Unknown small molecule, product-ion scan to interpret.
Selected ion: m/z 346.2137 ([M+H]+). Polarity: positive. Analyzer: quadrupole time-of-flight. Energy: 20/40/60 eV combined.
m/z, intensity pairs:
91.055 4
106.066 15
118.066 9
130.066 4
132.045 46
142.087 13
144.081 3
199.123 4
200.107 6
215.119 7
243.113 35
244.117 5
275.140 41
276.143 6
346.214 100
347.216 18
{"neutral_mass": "345.2052", "precursor_ion": "C19H28N3O3+", "fragments": "275.140 C15H19N2O3+, 243.113 C14H15N2O2+, 142.087 C7H12NO2+, 132.045 C8H6NO+, 106.066 C7H8N+", "diagnostic_ions": "91.055 = benzyl/tropylium", "formula": "C19H27N3O3", "smiles": "COC(=O)N1CCCC(C(=O)Nc2ccccc2CN2CCCC2)C1", "name": "methyl 3-({2-[(pyrrolidin-1-yl)methyl]phenyl}carbamoyl)piperidine-1-carboxylate"}
